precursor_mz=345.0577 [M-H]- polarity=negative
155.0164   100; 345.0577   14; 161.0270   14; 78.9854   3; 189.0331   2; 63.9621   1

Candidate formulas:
C18H12F2O5 (-0.9 ppm), C13H18N2O5S2 (-2.1 ppm), C13H15FN2O6S (+4.3 ppm); 60 CHNOPSFCl formulas within 5 ppm
Which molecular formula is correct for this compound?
C13H18N2O5S2
Resolved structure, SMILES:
Cc1ccc(S(=O)(=O)NNC(=O)CC2CCS(=O)(=O)C2)cc1
Instrument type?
Orbitrap ID-X
CE:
NCE 20%
